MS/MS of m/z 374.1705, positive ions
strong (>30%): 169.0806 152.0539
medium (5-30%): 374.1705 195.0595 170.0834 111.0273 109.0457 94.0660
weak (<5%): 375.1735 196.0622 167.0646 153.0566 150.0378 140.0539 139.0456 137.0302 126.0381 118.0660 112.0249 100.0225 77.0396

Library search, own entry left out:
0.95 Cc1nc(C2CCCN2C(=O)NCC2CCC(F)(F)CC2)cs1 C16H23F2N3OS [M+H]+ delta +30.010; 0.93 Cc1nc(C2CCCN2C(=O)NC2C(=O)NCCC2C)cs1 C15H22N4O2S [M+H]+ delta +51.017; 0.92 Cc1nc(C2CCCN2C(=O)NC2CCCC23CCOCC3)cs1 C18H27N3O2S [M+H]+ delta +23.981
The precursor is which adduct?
[M+H]+
What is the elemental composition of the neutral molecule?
C20H24FN3OS
Formula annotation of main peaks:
195.0595 C9H11N2OS+, 109.0457 C7H6F+
Proposed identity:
N-{[1-(4-fluorophenyl)cyclobutyl]methyl}-2-(2-methyl-1,3-thiazol-4-yl)pyrrolidine-1-carboxamide
Structural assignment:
Cc1nc(C2CCCN2C(=O)NCC2(c3ccc(F)cc3)CCC2)cs1
Instrument:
Bruker timsTOF Pro 2
Collision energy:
stepped 20/40/60 eV
Collision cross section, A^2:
182.0
